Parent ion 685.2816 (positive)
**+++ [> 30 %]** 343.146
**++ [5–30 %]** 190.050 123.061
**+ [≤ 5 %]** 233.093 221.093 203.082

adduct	[2M+H]+
formula	C19H19FN2O3
smiles	Cc1cc(F)ccc1CN(C)C(=O)c1ccc2c(c1)C(=O)NCCO2
instrument	Bruker timsTOF Pro 2
collision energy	40 eV
ccs	247.6
